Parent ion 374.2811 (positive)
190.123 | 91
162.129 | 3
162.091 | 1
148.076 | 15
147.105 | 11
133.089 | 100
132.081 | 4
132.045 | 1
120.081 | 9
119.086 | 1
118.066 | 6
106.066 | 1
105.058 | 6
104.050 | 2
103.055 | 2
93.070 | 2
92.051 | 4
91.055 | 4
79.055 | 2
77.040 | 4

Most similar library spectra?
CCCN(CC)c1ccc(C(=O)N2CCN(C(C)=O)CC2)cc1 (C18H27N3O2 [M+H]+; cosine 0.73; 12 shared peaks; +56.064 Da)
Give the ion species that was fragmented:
[M+H]+
State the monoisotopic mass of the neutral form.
373.2729
Formula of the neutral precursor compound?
C22H35N3O2
Ion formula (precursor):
C22H36N3O2+
What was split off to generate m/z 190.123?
C10H20N2O
Motif-indicating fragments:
77.040 = phenyl
Calculate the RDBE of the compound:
7
SMILES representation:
CCCN(CC)c1ccc(C(=O)N2CCN(CC3CCOCC3)CC2)cc1
Instrument:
Bruker timsTOF Pro 2
Which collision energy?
60 eV
Collision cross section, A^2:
204.4
